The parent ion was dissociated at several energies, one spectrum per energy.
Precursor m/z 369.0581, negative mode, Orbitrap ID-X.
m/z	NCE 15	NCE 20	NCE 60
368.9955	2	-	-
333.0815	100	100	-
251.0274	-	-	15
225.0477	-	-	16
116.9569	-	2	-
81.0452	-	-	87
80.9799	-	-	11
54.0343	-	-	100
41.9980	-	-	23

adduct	[M+Cl]-
formula	C18H14N4OS
smiles	Cn1nccc1C(=O)Nc1ccc(-c2nc3ccccc3s2)cc1
